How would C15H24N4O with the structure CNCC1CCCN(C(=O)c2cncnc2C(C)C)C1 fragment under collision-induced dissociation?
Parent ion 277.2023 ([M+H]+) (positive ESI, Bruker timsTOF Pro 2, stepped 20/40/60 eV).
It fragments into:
277.2028 <1000>
149.0717 <631>
131.0610 <213>
246.1607 <180>
121.0768 <101>
104.0500 <88>
98.0970 <79>
129.1393 <74>
127.1236 <71>
151.0872 <69>
94.0656 <49>
77.0392 <42>
119.0610 <31>
96.0813 <21>
CCS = 167.0
